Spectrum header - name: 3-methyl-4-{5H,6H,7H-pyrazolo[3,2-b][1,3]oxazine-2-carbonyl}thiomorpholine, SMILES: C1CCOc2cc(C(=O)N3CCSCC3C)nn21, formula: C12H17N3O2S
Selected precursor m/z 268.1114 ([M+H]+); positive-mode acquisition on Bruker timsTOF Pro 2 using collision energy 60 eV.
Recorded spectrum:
Intense, above 30% of base peak:
151.051 [C7H7N2O2+]
Moderate, 5-30%:
67.030 [C3H3N2+], 68.014 [C3H2NO+], 93.045 [C5H5N2+], 95.025 [C4H3N2O+]
Faint, below 5%:
95.061 [C5H7N2+], 111.019 [C4H3N2O2+], 123.019 [C5H3N2O2+], 123.056 [C6H7N2O+], 150.066 [C7H8N3O+]
